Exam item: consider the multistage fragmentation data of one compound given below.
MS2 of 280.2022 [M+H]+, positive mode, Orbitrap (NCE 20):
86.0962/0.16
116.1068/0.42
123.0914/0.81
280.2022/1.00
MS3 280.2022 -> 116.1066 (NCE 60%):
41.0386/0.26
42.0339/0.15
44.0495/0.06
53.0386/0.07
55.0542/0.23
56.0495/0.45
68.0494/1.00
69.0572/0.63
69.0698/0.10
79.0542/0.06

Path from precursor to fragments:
C15H26N3O2+ -(C9H12N2O)-> C6H14NO+
{"formula": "C15H25N3O2", "smiles": "CCC1CN(C(=O)CC(C)c2c(C)n[nH]c2C)CC1O", "name": "3-(3,5-dimethyl-1H-pyrazol-4-yl)-1-(3-ethyl-4-hydroxypyrrolidin-1-yl)butan-1-one"}
